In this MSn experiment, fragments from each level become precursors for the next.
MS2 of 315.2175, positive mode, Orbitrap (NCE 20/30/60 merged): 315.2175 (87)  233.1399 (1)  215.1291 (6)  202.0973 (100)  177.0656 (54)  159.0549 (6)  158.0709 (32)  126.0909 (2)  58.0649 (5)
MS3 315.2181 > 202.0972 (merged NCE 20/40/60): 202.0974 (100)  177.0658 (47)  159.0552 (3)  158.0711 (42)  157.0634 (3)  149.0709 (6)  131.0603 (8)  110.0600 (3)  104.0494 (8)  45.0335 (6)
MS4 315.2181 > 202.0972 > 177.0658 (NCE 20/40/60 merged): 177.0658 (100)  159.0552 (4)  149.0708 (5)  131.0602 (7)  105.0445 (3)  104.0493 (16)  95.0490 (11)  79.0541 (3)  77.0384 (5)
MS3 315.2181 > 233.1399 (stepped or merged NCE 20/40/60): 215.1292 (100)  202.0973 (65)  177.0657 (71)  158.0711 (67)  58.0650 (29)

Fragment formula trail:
C18H27N4O+ -(C7H15N)-> C11H12N3O+
C18H27N4O+ -(C6H10)-> C12H17N4O+
Adduct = [M+H]+
Formula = C18H26N4O
Smiles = Cc1ccn2cc(C(=O)NCCN(C)C3CCCCC3)nc2c1
